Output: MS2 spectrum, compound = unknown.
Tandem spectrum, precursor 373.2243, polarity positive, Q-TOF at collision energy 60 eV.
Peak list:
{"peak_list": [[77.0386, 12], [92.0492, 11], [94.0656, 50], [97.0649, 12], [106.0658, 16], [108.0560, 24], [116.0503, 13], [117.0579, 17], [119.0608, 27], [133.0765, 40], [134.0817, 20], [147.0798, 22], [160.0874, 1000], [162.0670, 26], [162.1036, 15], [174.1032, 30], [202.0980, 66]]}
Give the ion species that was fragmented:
[M+H]+
Mass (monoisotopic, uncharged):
372.2161
Precursor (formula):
C20H29N4O3+
Fragment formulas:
202.0980 C11H12N3O+, 160.0874 C9H10N3+, 94.0656 C6H8N+
Which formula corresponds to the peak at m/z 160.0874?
C9H10N3+
If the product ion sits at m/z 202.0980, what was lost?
C9H17NO2
Empirical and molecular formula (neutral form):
C20H28N4O3
Total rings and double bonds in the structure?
9
Anyone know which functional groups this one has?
amide, morpholine, pyrazole, pyrimidine
Enter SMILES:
Cc1nc2ccnn2c(C)c1CCC(=O)N1CC(C)OC2(CCOCC2)C1
Can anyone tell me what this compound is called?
3-{5,7-dimethylpyrazolo[1,5-a]pyrimidin-6-yl}-1-{2-methyl-1,9-dioxa-4-azaspiro[5.5]undecan-4-yl}propan-1-one
